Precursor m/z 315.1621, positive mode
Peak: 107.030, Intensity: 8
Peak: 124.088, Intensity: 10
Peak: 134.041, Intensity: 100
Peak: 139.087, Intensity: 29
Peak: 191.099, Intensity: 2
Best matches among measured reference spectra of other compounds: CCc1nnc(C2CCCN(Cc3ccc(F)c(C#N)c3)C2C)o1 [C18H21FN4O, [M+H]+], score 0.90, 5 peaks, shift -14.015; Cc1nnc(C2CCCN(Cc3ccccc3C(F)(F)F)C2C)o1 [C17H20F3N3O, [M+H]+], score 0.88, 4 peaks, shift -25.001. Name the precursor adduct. [M+H]+. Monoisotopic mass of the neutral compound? 314.1543. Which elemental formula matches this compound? C17H19FN4O. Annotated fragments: 139.087 C7H11N2O+, 134.041 C8H5FN+, 107.030 C7H4F+. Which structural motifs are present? tertiary amine, nitrile, benzene ring, piperidine, aryl fluoride. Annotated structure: Cc1nnc(C2CCCN(Cc3ccc(F)c(C#N)c3)C2C)o1. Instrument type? Bruker timsTOF Pro 2. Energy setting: 40 eV. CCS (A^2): 180.7.
